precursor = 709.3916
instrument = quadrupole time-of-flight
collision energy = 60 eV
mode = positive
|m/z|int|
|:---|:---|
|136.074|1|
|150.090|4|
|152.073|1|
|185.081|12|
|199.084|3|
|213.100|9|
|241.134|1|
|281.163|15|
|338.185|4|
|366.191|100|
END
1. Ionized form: [2M+Na]+
2. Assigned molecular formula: C18H25N5O2
3. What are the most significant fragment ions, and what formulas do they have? 366.191 C18H25N5NaO2+; 281.163 C16H22N2NaO+; 213.100 C11H14N2NaO+
4. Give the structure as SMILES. Cc1cccc(CNC(=O)CN2CCCC(O)(Cn3ccnn3)C2)c1
